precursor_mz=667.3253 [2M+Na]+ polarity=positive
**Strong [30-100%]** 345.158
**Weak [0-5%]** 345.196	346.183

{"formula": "C20H22N2O2", "fragments": "345.158 C20H22N2NaO2+", "instrument": "Bruker timsTOF Pro 2", "collision_energy": "60 eV", "ccs": "257.7"}
